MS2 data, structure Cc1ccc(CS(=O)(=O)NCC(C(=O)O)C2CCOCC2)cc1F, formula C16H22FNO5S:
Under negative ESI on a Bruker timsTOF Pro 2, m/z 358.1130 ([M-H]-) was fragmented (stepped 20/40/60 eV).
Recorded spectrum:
big peaks [>30%]: 78.9730 [HNO2S-]	202.0341 [C8H9FNO2S-]	358.1127 [C16H21FNO5S-]
mid-size peaks [5-30%]: 172.0978 [C8H14NO3-]
small peaks [<5%]: 143.0710 [C7H11O3-]
